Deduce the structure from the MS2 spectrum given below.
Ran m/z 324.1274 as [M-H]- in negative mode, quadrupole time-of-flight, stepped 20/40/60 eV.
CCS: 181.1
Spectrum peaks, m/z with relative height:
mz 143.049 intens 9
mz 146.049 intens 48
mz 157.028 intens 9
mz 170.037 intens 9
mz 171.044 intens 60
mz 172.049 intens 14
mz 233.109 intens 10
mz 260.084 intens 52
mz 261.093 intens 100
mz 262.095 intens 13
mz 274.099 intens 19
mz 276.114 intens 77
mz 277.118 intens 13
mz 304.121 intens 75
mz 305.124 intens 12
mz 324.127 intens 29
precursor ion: C17H15FN5O-
formula: C17H16FN5O
groups: amide, benzene ring, aryl fluoride
smiles: CCc1ccc(C(=O)Nc2cc(-n3nnnc3C)ccc2F)cc1
